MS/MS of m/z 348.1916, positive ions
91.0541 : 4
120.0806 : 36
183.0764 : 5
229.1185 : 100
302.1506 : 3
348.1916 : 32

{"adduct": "[M+H]+", "formula": "C18H25N3O4", "rdbe": "8", "groups": "ester, tertiary amine, carbamate, benzene ring", "smiles": "CCOC(=O)C1CN(Cc2ccccc2)CCC1=NNC(=O)OCC", "instrument": "Orbitrap ID-X", "collision_energy": "15% (normalized)"}
